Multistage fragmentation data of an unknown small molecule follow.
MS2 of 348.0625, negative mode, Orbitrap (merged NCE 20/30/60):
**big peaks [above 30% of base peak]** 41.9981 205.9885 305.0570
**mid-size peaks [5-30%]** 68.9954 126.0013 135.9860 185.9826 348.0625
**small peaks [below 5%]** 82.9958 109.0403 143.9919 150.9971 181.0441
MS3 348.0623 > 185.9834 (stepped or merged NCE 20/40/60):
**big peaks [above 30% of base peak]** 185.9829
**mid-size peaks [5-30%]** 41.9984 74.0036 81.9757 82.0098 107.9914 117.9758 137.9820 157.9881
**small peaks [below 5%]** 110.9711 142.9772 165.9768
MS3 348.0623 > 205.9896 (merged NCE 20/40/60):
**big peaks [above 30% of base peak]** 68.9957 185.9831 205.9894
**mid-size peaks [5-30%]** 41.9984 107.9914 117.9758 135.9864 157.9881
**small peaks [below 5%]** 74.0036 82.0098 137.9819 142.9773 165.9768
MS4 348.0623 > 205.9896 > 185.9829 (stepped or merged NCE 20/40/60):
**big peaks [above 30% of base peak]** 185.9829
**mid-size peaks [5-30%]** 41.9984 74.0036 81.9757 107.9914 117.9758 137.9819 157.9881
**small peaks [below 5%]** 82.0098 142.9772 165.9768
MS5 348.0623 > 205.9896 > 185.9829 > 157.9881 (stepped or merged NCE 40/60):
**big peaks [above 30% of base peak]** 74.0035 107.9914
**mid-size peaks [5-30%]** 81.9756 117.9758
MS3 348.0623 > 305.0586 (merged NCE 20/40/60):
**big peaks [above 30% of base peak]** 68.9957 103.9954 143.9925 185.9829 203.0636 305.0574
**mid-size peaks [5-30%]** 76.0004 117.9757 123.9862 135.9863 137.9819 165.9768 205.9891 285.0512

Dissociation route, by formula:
C13H13F3N3O3S- -(C6H11FN2O2)-> C7H2F2NOS-
C13H13F3N3O3S- -(C6H10N2O2)-> C7H3F3NOS- -(FH)-> C7H2F2NOS- -(CO)-> C6H2F2NS-
C13H13F3N3O3S- -(CHNO)-> C12H12F3N2O2S-
What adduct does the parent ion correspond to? [M-H]-
What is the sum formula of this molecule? C13H14F3N3O3S
Can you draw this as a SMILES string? CC(C)CN1C(=O)NC(NC(=O)c2cccs2)(C(F)(F)F)C1=O
Q: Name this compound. N-[1-(2-methylpropyl)-2,5-dioxo-4-(trifluoromethyl)imidazolidin-4-yl]thiophene-2-carboxamide
